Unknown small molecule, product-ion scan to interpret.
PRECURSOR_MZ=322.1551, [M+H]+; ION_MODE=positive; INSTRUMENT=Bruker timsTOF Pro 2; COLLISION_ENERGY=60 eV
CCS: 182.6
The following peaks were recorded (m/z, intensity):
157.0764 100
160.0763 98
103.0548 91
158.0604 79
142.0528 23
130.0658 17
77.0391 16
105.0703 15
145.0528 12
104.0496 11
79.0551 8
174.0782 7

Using [M+H]+, the arithmetic 322.1551 - 1.0073 gives 321.1478 Da for M.
Candidate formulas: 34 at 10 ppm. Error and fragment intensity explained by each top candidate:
C19H19N3O2 +0.3 ppm, 100%
C12H19N9S -1.8 ppm, 100%
C14H20ClN7 +3.0 ppm, 100%
C15H15N9 +8.7 ppm, 100%
Both C19H19N3O2 and C15H15N9 annotate the same product ions, yet the formula is C19H19N3O2 (+0.3 ppm, RDBE 12).
Proposed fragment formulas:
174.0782 C10H10N2O+, loss of C9H10NO
158.0604 C10H8NO+, loss of C9H12N2O
157.0764 C10H9N2+, loss of C9H11NO2
142.0528 C9H6N2+, loss of C10H14NO2
130.0658 C9H8N+, loss of C10H12N2O2
104.0496 C7H6N+, loss of C12H14N2O2
79.0551 C6H7+, loss of C13H13N3O2
77.0391 C6H5+, loss of C13H15N3O2; phenyl
All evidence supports C19H19N3O2 with the connectivity CCc1ccc2nc(CC(=O)Nc3ccc(C)cc3)[nH]c(=O)c2c1.
